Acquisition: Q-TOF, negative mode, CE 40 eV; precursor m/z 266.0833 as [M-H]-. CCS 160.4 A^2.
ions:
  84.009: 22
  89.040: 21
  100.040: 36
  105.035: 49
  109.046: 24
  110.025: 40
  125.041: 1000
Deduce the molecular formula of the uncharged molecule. C13H14FNO4
What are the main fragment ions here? 125.041 C7H6FO-; 110.025 C5H4NO2-; 105.035 C7H5O-; 100.040 C4H6NO2-
To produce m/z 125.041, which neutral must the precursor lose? C6H7NO3
Top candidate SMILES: Cc1ccc(F)c(OCC(=O)NC2(C(=O)O)CC2)c1
